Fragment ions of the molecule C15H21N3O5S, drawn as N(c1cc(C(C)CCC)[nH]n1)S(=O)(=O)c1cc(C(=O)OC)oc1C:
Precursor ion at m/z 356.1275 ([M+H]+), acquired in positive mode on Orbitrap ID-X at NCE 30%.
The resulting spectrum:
97.0632|8.8 110.0711|3.8 111.0789|100.0 153.1260|43.8 203.0012|4.1 356.1293|2.7
